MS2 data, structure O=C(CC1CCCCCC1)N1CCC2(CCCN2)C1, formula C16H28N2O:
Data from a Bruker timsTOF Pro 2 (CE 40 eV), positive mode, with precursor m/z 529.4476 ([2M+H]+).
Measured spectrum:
m=265.229;h=100
m=127.124;h=15
m=110.098;h=6
Collision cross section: 239.5
